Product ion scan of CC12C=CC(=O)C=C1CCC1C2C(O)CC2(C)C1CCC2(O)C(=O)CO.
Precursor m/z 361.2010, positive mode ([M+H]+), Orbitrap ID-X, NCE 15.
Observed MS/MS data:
343.1902 [79] = C21H27O4+
325.1799 [39] = C21H25O3+
307.1696 [44] = C21H23O2+
289.1591 [27] = C21H21O+
279.1748 [24] = C20H23O+
265.1588 [23] = C19H21O+
225.0160 [13]
223.1115 [20] = C16H15O+
173.0958 [39] = C12H13O+
171.0802 [24] = C12H11O+
147.0800 [100] = C10H11O+
121.0642 [15] = C8H9O+
